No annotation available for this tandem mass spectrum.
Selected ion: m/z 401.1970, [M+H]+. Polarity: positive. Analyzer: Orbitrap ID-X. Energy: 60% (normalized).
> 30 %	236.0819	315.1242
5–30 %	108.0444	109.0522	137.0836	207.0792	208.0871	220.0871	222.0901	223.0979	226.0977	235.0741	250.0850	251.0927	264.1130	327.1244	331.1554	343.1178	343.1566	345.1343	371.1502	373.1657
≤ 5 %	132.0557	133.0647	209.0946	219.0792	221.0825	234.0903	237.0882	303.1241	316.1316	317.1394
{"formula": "C24H24N4O2", "smiles": "c1cccc2nc(Nc3ccc(OCC)cc3)c(Nc3ccc(OCC)cc3)nc12"}
